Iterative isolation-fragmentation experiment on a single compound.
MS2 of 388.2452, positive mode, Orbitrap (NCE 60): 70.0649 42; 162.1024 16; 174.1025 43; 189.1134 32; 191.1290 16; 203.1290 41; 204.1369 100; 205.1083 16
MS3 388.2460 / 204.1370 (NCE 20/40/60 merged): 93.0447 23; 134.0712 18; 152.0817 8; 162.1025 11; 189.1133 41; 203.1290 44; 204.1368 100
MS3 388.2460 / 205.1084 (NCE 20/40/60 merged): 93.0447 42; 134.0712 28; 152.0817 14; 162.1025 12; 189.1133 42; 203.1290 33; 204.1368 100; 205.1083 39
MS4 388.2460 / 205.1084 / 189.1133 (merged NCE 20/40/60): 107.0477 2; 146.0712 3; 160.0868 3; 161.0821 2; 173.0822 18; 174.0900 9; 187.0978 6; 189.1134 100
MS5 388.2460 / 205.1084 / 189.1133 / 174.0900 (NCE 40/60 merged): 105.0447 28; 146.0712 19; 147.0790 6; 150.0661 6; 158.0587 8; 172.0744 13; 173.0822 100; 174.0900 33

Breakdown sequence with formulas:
C19H30N7O2+, minus C8H14N3O2 gives C11H16N4+
C19H30N7O2+, minus C9H17N3O gives C10H13N4O+, minus O gives C10H13N4+, minus CH3 gives C9H10N4+
PRECURSOR_TYPE: [M+H]+
Assigned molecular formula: C19H29N7O2
Inferred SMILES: CCc1noc(CN(C)C(=O)c2nc(C)c(C)c(N3CCC(N(C)C)C3)n2)n1
